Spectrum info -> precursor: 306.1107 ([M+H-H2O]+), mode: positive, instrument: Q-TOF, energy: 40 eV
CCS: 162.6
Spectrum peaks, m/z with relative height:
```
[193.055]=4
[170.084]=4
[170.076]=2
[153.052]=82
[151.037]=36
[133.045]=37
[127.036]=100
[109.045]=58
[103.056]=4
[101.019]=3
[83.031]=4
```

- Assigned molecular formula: C17H16F3NO2
- Any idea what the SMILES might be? O=C(Cc1ccccc1F)NCC(O)Cc1ccc(F)cc1F
